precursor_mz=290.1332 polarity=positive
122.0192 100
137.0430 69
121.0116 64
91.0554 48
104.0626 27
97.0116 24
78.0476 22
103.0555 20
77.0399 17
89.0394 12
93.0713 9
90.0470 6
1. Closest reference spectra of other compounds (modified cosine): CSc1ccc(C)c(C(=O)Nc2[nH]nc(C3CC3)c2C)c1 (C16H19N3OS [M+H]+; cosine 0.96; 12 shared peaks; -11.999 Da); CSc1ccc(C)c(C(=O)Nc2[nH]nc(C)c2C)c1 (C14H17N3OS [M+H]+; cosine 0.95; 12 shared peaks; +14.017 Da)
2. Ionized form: [M+H]+
3. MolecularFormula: C15H19N3OS
4. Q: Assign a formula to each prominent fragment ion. 137.0430 C8H9S+, 122.0192 C7H6S+, 121.0116 C7H5S+, 103.0555 C8H7+, 91.0554 C7H7+
5. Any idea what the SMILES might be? CSc1ccc(C)c(C(=O)Nc2c(C)c(C)nn2C)c1
6. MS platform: Bruker timsTOF Pro 2
7. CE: 60 eV
8. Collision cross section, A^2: 174.6
